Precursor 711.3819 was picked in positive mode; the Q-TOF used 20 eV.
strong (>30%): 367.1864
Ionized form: [2M+Na]+. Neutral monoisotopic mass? 344.1961. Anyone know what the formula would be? C17H24N6O2. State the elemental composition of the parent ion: C34H48N12NaO4+.
